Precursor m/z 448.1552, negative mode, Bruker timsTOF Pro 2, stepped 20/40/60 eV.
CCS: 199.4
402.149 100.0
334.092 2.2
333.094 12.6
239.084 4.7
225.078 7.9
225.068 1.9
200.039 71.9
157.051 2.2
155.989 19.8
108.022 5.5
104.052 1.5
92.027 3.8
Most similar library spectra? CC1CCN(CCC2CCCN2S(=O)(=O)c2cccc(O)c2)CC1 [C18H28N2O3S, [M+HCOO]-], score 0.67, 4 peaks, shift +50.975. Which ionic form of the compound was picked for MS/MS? [M+HCOO]-. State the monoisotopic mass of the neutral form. 403.1566. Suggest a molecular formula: C20H25N3O4S. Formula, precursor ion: C21H26N3O6S-. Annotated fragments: 402.149 C20H24N3O4S-. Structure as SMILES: CN(C)S(=O)(=O)c1ccc(N2CCOCC2)c(C(=O)NCc2ccccc2)c1. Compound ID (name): N-benzyl-5-(dimethylsulfamoyl)-2-(morpholin-4-yl)benzamide.
